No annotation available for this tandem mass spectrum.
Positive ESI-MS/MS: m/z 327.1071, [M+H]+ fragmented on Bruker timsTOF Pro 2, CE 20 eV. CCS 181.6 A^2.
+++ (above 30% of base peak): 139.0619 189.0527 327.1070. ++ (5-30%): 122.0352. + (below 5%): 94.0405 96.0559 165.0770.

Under [M+H]+, neutral M equals 327.1071 - 1.0073 = 326.0998 Da.
Mass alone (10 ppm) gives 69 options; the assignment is C14H13F3N4O2, error +2.3 ppm, RDBE 9.
My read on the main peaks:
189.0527 C9H8F3O+, loss of C5H6N4O
139.0619 C5H7N4O+, loss of C9H7F3O
122.0352 C5H4N3O+, loss of C9H10F3NO
94.0405 C4H4N3+, loss of C10H10F3NO2
Each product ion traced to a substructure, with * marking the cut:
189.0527 *C(C)c1ccc(OC(F)(F)F)cc1
139.0619 *NC(=O)c1nccnc1N
122.0352 *C(=O)c1nccnc1N
94.0405 *c1nccnc1N
So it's c1cnc(N)c(C(=O)NC(C)c2ccc(OC(F)(F)F)cc2)n1, which fits C14H13F3N4O2.
